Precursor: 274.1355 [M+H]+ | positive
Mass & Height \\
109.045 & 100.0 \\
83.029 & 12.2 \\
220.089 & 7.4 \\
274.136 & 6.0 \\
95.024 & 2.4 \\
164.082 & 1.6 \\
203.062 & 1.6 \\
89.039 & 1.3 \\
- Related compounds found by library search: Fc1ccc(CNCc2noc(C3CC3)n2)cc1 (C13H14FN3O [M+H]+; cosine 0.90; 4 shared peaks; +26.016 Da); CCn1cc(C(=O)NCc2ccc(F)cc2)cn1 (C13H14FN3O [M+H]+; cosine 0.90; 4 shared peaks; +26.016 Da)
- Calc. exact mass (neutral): 273.1277
- Empirical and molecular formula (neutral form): C15H16FN3O
- Are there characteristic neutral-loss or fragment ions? 109.045 = fluorobenzyl
- In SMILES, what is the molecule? O=C(c1cc[nH]n1)N(Cc1ccccc1F)C1CCC1
- Structure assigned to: N-cyclobutyl-N-[(2-fluorophenyl)methyl]-1H-pyrazole-3-carboxamide
- Instrument: Bruker timsTOF Pro 2
- CE: 20/40/60 eV combined
- CCS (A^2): 164.2
